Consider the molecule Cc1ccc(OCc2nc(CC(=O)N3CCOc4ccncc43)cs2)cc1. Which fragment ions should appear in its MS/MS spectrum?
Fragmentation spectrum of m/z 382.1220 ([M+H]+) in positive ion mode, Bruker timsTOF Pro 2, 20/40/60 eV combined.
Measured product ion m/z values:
| m/z | rel. int. | ion |
|---|---|---|
| 110.0065 | 64 | C5H4NS+ |
| 111.0142 | 141 | C5H5NS+ |
| 135.0558 | 49 | C7H7N2O+ |
| 137.0716 | 999 | C7H9N2O+ |
| 139.0091 | 53 | C6H5NOS+ |
| 164.0170 | 53 | C8H6NOS+ |
| 165.0247 | 98 | C8H7NOS+ |
| 274.0651 | 66 | C13H12N3O2S+ |
| 275.0729 | 321 |  |
| 382.1232 | 746 | C20H20N3O3S+ |
CCS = 183.3
